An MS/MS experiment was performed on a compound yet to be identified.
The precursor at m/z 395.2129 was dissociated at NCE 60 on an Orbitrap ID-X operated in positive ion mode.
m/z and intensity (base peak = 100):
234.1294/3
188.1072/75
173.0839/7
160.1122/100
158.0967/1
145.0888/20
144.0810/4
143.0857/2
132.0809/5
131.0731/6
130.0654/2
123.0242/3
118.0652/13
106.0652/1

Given [M+H]+, one obtains M = 395.2129 - 1.0073 = 394.2056 Da.
Accurate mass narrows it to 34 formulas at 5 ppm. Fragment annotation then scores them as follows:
C24H27FN2O2 -0.1 ppm, 100%
C19H28ClFN6 +2.1 ppm, 100%
C21H28F2N2O3 -3.0 ppm, 100%
Both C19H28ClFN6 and C24H27FN2O2 rationalize the MS/MS pattern to the same extent, and the correct formula is C24H27FN2O2 (-0.1 ppm, RDBE 12).
What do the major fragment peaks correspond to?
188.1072 C12H14NO+, loss of C12H14FNO
173.0839 C11H11NO+, loss of C13H17FNO
160.1122 C11H14N+, loss of C13H14FNO2
145.0888 C10H11N+, loss of C14H17FNO2
118.0652 C8H8N+, loss of C16H20FNO2
This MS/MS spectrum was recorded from CC1(C)C(=O)N(CCN2CCC(C(=O)c3ccc(F)cc3)CC2)c2ccccc21, which has the formula C24H27FN2O2.
